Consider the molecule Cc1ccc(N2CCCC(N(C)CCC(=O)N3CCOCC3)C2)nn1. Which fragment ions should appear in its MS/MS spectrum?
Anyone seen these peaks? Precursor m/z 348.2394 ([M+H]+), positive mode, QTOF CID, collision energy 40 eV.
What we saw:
122.072:9 148.087:7 174.103:4 176.119:100 219.160:4
Ion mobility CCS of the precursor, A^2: 180.2
